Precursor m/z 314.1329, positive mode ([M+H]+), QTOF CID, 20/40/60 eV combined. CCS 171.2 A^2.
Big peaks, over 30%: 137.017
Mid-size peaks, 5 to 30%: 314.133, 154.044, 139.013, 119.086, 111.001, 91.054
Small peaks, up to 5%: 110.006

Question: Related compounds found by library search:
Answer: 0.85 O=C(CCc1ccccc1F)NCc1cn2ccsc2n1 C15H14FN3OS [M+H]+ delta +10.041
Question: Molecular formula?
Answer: C17H19N3OS
Question: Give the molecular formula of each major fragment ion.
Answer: 154.044 C6H8N3S+, 137.017 C6H5N2S+, 119.086 C9H11+
Question: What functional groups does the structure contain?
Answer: amide; benzene ring; imidazole; thiazole
Question: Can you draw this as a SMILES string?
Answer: CC(C)(CC(=O)NCc1cn2ccsc2n1)c1ccccc1
